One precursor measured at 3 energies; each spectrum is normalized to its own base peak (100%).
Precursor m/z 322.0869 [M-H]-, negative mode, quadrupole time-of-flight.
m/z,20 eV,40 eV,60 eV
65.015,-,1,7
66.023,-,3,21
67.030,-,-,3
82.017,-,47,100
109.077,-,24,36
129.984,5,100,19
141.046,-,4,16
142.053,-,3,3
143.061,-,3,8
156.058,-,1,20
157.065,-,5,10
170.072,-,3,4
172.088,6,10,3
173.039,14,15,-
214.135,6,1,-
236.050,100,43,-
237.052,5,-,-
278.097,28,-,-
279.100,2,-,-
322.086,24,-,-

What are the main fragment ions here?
278.097 C13H16N3O2S-, 236.050 C10H10N3O2S-, 173.039 C6H9N2O2S-, 129.984 C3H2N2O2S-, 109.077 C6H9N2-, 66.023 C3H2N2-
Which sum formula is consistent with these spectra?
C14H17N3O4S
Report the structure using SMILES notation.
CC(C)n1cnc(S(=O)(=O)N(C)c2ccccc2C(=O)O)c1
